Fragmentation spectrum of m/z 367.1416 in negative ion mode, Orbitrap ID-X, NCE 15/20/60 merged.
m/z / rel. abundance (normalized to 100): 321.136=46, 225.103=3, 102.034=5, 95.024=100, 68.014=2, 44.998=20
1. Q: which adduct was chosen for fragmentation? [M+HCOO]-
2. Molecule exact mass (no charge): 322.1430
3. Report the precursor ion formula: C19H19N4O4-
4. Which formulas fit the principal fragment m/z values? 321.136 C18H17N4O2-, 225.103 C14H13N2O-, 95.024 C4H3N2O-
5. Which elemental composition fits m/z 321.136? C18H17N4O2-
6. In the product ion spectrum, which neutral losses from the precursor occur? CH2O2 (formic acid from the adduct) to 321.136
7. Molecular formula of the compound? C18H18N4O2
8. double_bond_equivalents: 12
9. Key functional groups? amide, nitrile, benzene ring, pyrimidine
10. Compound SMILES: N#Cc1ccc(C(=O)NC2CCC(Oc3ncccn3)CC2)cc1
